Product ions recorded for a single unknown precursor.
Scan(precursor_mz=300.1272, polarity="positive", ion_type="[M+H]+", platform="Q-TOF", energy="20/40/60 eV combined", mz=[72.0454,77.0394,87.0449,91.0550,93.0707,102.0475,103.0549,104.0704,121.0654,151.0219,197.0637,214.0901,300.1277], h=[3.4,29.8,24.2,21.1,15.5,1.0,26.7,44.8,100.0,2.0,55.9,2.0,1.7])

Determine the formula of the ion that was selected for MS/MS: C14H22NO4S+
Fragmentation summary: 197.0637 C10H13O2S+; 104.0704 C4H10NO2+; 103.0549 C8H7+; 91.0550 C7H7+; 87.0449 C4H7O2+; 77.0394 C6H5+; 72.0454 C3H6NO+
Write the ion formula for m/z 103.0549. C8H7+
What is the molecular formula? C14H21NO4S
In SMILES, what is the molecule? CCS(=O)(=O)c1ccc(C(C)NC(=O)CCOC)cc1
